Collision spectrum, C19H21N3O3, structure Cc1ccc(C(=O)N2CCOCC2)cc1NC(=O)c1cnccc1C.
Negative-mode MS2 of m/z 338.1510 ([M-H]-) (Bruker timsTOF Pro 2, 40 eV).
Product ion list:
```
338.1507 ... 356 = C19H20N3O3-
320.1406 ... 293 = C19H18N3O2-
245.0938 ... 636 = C13H13N2O3-
219.1141 ... 28 = C12H15N2O2-
206.0846 ... 21
176.0347 ... 174
150.0550 ... 44
132.0457 ... 130 = C8H6NO-
131.0367 ... 36 = C8H5NO-
92.0512 ... 999 = C6H6N-
```
CCS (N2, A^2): 184.7
